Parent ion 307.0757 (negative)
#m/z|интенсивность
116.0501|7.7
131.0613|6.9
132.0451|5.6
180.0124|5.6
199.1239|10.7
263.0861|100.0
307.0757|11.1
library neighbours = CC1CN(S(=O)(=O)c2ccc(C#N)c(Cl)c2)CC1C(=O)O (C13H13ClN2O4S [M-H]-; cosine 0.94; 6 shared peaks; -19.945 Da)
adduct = [M-H]-
neutral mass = 308.0831
candidate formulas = C14H16N2O4S (-0.3 ppm), C16H17ClO4 (+4.7 ppm), C15H17O5P (+5.2 ppm), C16H18Cl2N2 (-5.6 ppm), C11H18Cl2N4O2 (+7.5 ppm); 64 CHNOPSFCl formulas within 10 ppm
formula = C14H16N2O4S
smiles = Cc1cc(S(=O)(=O)N2CCCC(C(=O)O)C2)ccc1C#N
name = 1-(4-cyano-3-methylbenzenesulfonyl)piperidine-3-carboxylic acid
instrument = Bruker timsTOF Pro 2
collision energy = 20/40/60 eV combined
ccs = 165.0
